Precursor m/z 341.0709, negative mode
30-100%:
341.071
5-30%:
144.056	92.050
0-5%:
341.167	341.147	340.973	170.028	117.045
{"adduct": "[M-H]-", "formula": "C16H14N4O3S", "precursor_ion": "C16H13N4O3S-", "fragments": "170.028 C7H8NO2S-, 144.056 C8H6N3-", "groups": "amide; sulfonamide; benzene ring", "smiles": "Cc1ccc(S(=O)(=O)NC(=O)c2cnn(-c3ccccc3)n2)cc1", "instrument": "Orbitrap ID-X", "collision_energy": "NCE 20"}
